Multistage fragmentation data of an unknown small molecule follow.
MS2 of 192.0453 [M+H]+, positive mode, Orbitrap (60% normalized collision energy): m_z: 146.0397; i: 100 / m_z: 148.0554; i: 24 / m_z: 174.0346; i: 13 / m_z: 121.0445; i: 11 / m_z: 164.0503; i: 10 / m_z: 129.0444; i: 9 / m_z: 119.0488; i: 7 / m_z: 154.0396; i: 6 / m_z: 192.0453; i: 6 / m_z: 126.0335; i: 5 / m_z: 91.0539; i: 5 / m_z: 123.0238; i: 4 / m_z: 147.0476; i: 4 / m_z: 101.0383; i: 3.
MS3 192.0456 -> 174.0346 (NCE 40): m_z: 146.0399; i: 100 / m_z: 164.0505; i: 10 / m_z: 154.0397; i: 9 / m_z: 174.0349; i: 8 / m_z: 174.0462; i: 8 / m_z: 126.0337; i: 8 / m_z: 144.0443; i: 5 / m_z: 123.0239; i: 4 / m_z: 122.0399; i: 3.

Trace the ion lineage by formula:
C10H7FNO2+ -(H2O)-> C10H5FNO+
formula	C10H6FNO2
smiles	O=C(O)c1ccc(F)c2ccncc12
name	5-fluoroisoquinoline-8-carboxylic acid
